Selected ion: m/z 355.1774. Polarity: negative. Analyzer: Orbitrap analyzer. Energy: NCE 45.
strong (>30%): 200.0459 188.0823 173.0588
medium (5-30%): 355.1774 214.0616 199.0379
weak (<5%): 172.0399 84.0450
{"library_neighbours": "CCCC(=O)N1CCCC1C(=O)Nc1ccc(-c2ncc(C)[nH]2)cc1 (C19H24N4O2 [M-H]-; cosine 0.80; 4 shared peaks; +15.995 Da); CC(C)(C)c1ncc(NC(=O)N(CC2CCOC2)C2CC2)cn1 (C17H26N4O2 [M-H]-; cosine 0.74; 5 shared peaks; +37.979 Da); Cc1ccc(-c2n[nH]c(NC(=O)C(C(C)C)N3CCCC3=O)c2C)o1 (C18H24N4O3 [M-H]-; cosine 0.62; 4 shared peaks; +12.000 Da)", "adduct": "[M-H]-", "formula": "C19H24N4O3", "fragments": "214.0616 C11H8N3O2-; 200.0459 C10H6N3O2-; 199.0379 C10H5N3O2-; 188.0823 C10H10N3O-; 173.0588 C9H7N3O-; 84.0450 C4H6NO-", "rdbe": "10", "smiles": "COc1ccccc1-c1cc(NC(=O)C(C(C)C)N2CCCC2=O)n[nH]1"}
